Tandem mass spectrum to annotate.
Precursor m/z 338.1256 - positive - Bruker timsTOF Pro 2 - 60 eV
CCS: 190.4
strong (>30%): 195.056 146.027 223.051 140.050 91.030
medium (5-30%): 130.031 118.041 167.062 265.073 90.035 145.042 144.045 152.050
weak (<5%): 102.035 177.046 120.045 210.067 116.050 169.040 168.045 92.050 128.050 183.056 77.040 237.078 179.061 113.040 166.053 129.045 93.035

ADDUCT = [M+H]+
FORMULA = C17H15N5O3
NAME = ethyl 2-[2-(1H-1,2,4-triazol-1-yl)pyridine-4-amido]benzoate
SMILES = CCOC(=O)c1ccccc1NC(=O)c1ccnc(-n2cncn2)c1
